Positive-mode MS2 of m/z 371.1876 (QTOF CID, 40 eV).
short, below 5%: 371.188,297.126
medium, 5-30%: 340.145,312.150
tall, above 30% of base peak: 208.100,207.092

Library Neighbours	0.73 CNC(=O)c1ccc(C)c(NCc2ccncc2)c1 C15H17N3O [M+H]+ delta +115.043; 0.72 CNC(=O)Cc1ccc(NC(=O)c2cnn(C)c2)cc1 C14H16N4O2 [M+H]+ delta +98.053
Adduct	[M+H]+
Neutral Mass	370.1794
Formula	C23H22N4O
Smiles	CNC(=O)c1ccc(C)c(NCc2ccc(-n3cnc4ccccc43)cc2)c1
